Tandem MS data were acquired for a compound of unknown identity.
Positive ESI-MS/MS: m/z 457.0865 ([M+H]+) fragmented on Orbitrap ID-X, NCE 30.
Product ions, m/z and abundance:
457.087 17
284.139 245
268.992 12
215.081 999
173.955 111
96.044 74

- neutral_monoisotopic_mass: 456.0797
- Ion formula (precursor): C21H22BrN4O3+
- What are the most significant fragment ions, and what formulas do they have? 284.139 C16H18N3O2+, 215.081 C12H11N2O2+, 173.955 C5H5BrNO+, 96.044 C5H6NO+
- Annotate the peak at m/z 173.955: C5H5BrNO+
- Proposed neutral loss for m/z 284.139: C5H4BrNO
- Molecular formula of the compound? C21H21BrN4O3
- Compute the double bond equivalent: 13
- What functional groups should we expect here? amide, methoxy, benzene ring, pyridine, pyrrolidine, pyrazole, aryl bromide
- Structure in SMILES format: COc1cccc(-c2cc(C(=O)N3CCC(Oc4ncccc4Br)C3)n(C)n2)c1
